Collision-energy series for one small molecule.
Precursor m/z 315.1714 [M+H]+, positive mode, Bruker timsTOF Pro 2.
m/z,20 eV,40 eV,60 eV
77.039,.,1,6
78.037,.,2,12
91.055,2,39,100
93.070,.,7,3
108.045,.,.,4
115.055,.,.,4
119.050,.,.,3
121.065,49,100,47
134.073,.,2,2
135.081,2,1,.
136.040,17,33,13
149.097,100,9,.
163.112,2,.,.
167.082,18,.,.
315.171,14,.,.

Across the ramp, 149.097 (C10H13O+) is the base peak at the low end and 91.055 (C7H7+) at the high end.
FORMULA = C18H22N2O3
SMILES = COc1ccccc1CC(C)N(C)C(=O)c1cccnc1OC
NAME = 2-methoxy-N-[1-(2-methoxyphenyl)propan-2-yl]-N-methylpyridine-3-carboxamide
